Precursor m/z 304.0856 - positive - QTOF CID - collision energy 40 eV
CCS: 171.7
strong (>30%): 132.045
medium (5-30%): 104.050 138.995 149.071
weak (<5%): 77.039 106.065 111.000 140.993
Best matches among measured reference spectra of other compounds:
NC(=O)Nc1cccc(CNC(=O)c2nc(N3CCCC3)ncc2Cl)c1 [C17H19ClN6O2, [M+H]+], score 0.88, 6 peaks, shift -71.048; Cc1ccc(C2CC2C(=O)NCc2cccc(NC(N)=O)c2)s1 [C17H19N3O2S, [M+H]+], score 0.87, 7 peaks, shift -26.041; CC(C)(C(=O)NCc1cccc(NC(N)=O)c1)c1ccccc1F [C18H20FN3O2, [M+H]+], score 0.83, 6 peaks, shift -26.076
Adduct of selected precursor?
[M+H]+
Write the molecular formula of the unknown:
C15H14ClN3O2
Structurally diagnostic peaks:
77.039 = phenyl
What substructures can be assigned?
amide; urea; benzene ring; aryl chloride
Output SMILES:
NC(=O)Nc1cccc(CNC(=O)c2ccc(Cl)cc2)c1
